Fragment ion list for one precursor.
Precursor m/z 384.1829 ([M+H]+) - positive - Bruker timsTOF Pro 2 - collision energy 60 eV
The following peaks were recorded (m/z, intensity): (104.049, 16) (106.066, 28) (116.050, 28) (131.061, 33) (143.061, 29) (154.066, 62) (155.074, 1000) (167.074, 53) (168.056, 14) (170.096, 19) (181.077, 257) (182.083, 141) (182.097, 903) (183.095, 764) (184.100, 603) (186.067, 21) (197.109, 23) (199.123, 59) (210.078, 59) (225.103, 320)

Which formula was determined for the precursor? C23H22N5O+. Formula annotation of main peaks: 225.103 C14H13N2O+, 199.123 C13H15N2+, 184.100 C12H12N2+, 182.097 C13H12N+, 182.083 C12H10N2+, 181.077 C12H9N2+, 155.074 C11H9N+, 154.066 C11H8N+. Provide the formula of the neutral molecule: C23H21N5O. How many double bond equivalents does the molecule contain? 16. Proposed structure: CC(NC(=O)Nc1cnn(-c2ccccc2)c1)c1ccc(-c2ccncc2)cc1.
